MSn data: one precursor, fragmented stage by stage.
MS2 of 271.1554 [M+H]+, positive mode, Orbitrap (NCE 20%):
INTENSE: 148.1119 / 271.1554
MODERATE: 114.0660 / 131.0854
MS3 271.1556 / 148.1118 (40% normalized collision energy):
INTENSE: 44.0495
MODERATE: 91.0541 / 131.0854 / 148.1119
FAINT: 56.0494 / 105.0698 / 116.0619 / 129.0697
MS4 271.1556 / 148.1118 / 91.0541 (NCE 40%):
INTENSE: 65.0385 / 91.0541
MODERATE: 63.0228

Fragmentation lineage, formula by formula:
C15H19N4O+, minus C5H5N3O gives C10H14N+, minus C3H7N gives C7H7+
Question: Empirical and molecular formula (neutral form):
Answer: C15H18N4O
Question: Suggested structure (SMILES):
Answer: Cc1nc(CC(=O)N2Cc3ccccc3CC2C)n[nH]1
